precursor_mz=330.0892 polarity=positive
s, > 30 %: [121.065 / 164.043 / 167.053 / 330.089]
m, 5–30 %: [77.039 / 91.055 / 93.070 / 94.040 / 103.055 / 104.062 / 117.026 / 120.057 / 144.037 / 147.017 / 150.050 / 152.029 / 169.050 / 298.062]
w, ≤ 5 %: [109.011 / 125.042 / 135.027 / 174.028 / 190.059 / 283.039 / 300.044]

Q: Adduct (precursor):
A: [M+H]+
Q: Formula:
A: C14H14F3N3OS
Q: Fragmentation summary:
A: 167.053 C9H11OS+, 164.043 C5H5F3N3+, 144.037 C5H4F2N3+
Q: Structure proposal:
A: CC(Nc1nccc(C(F)(F)F)n1)c1ccc(S(C)=O)cc1
Q: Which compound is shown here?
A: N-[1-(4-methanesulfinylphenyl)ethyl]-4-(trifluoromethyl)pyrimidin-2-amine
Q: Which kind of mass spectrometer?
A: Bruker timsTOF Pro 2
Q: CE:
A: 20/40/60 eV combined
Q: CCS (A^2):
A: 171.3
